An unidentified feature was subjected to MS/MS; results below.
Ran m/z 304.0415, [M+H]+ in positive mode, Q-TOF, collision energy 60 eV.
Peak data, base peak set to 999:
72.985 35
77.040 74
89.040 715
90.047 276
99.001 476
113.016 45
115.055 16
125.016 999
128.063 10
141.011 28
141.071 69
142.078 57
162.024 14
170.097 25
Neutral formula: C12H14ClNO4S. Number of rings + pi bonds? 6. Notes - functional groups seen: carboxylic acid; sulfonamide; benzene ring; pyrrolidine; aryl chloride. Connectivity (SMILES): O=S(=O)(c1ccc(C)cc1Cl)N1CCC(C(=O)O)C1.
